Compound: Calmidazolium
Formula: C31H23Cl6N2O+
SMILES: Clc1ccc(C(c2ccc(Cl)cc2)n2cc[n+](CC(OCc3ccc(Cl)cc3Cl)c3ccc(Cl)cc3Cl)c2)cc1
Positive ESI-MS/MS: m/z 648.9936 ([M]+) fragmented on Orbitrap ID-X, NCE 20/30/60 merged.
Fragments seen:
235.008; 100 <C13H9Cl2+> / 200.039; 15 <C13H9Cl+> / 199.031; 15 <C13H8Cl+> / 165.070; 51 <C13H9+>
